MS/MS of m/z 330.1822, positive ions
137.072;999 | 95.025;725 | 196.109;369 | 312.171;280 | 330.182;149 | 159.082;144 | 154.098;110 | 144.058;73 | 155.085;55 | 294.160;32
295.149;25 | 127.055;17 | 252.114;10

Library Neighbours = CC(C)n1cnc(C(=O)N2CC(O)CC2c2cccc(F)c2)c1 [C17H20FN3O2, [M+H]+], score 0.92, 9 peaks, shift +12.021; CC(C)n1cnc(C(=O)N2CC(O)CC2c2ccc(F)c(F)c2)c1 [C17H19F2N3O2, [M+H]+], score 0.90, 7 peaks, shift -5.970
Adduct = [M+H]+
Formula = C18H23N3O3
Fragments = 196.109 C9H14N3O2+, 137.072 C7H9N2O+, 95.025 C4H3N2O+
Smiles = COc1cccc(C2CC(O)CN2C(=O)c2cn(C(C)C)cn2)c1
Instrument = Bruker timsTOF Pro 2
Collision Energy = 20/40/60 eV combined
Ccs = 177.8
